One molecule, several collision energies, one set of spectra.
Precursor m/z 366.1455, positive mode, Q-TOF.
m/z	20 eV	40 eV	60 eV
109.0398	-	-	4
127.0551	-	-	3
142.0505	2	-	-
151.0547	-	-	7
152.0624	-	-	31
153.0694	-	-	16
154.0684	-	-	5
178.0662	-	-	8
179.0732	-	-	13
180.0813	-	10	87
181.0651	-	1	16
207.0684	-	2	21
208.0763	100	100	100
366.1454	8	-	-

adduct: [M+H]+
formula: C20H19N3O4
smiles: O=C(CN1CCOCC1=O)NC(c1cccnc1)c1cc2ccccc2o1
